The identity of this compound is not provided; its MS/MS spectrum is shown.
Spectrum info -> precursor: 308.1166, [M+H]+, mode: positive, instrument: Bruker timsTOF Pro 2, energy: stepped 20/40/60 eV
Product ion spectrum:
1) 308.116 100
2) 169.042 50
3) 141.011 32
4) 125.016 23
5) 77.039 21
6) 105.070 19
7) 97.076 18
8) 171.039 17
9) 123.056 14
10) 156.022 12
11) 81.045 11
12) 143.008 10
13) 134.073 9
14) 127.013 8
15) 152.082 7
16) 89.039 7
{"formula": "C15H18ClN3O2", "smiles": "CCOc1cc(Cl)ccc1CNC(=O)c1cc(C)nn1C", "name": "N-[(4-chloro-2-ethoxyphenyl)methyl]-1,3-dimethyl-1H-pyrazole-5-carboxamide"}
